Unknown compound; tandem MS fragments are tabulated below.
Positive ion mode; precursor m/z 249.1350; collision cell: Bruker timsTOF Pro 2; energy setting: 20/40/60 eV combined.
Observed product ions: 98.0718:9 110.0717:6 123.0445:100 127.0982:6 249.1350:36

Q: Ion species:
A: [M+H]+
Q: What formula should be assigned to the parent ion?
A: C12H17N4O2+
Q: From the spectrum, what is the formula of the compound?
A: C12H16N4O2
Q: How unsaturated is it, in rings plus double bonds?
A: 7
Q: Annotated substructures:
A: amide, furan
Q: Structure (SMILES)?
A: Cc1coc(C)c1C(=O)NCc1nnc(C)n1C
